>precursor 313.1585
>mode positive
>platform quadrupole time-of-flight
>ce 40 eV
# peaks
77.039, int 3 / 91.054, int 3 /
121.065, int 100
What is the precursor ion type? [M+H]+. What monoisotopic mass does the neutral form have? 312.1508. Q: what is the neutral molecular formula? C15H24N2O3S. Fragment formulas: 121.065 C8H9O+, 77.039 C6H5+. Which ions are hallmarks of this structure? 121.065 = methoxybenzyl; 91.054 = benzyl/tropylium; 77.039 = phenyl. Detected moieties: methoxy; sulfonamide; benzene ring; piperidine. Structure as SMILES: COc1ccc(CN(C)S(=O)(=O)N2CCCC(C)C2)cc1. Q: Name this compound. N-[(4-methoxyphenyl)methyl]-N,3-dimethylpiperidine-1-sulfonamide.
